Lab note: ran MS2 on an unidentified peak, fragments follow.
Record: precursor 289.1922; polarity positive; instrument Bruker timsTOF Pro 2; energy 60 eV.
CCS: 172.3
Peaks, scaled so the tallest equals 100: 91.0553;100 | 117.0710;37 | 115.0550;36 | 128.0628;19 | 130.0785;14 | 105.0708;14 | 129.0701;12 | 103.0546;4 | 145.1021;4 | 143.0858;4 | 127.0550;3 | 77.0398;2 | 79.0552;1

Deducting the [M+H]+ adduct from the precursor gives 289.1922 - 1.0073 = 288.1849 Da.
13 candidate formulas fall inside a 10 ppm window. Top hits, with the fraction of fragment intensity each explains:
C10H24N8S +1.6 ppm, 47%
C17H24N2O2 +4.0 ppm, 100%
C12H22F2N6 -8.6 ppm, 67%
C10H21FN8O +9.3 ppm, 63%
C22H24 -10.0 ppm, 100%
No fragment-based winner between C17H24N2O2 and C22H24; C17H24N2O2 is assigned (+4.0 ppm, RDBE 7).
The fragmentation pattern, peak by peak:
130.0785 C10H10+, loss of C7H15N2O2
129.0701 C10H9+, loss of C7H16N2O2
128.0628 C10H8+, loss of C7H17N2O2
117.0710 C9H9+, loss of C8H16N2O2
115.0550 C9H7+, loss of C8H18N2O2
105.0708 C8H9+, loss of C9H16N2O2
91.0553 C7H7+, loss of C10H18N2O2; benzyl/tropylium
Fragmentation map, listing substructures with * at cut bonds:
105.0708 *C(*)Cc1ccccc1
91.0553 *Cc1ccccc1
The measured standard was 3-benzyl-N-[(oxolan-2-yl)methyl]pyrrolidine-1-carboxamide (C17H24N2O2), SMILES O=C(NCC1CCCO1)N1CCC(Cc2ccccc2)C1.
